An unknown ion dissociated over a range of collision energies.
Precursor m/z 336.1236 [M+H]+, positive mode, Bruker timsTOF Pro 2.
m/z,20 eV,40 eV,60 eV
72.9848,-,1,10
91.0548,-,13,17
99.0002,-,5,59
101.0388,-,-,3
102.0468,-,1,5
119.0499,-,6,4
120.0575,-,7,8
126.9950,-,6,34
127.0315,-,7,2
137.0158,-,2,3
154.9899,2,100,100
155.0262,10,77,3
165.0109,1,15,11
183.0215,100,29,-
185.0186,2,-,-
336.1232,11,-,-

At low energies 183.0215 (C9H8ClO2+) dominates the spectrum; 154.9899 (C7H4ClO2+) does so at high energies.
Question: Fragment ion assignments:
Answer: 183.0215 C9H8ClO2+; 165.0109 C9H6ClO+; 155.0262 C8H8ClO+; 154.9899 C7H4ClO2+; 126.9950 C6H4ClO+; 99.0002 C5H4Cl+; 91.0548 C7H7+
Question: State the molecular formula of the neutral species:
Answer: C15H18ClN5O2
Question: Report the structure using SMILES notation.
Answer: CCOc1cc(Cl)ccc1C(=O)N1CCCC(c2nn[nH]n2)C1
